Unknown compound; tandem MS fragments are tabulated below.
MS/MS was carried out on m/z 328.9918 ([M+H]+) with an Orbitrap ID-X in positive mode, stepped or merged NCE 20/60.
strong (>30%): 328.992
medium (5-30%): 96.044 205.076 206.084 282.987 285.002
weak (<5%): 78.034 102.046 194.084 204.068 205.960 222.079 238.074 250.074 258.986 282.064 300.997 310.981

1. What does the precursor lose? CO (carbon monoxide) to 300.997; CO2 (carbon dioxide) to 285.002; CH2O2 (formic acid (or H2O + CO)) to 282.987; Br (a bromine radical) to 250.074
2. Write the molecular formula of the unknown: C15H9BrN2O2
3. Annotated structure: c1cc(Br)cc2c(C(=O)O)cc(-c3ccccn3)nc12
